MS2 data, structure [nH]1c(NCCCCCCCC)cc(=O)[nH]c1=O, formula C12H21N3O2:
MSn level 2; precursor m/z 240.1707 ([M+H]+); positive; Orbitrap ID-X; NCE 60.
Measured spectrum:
**+++ 30-100%** 85.039,57.070,68.013
**++ 5-30%** 71.085,41.038,128.045,61.039,43.054,70.028,42.034,55.054,69.070,111.019
**+ 0-5%** 128.143
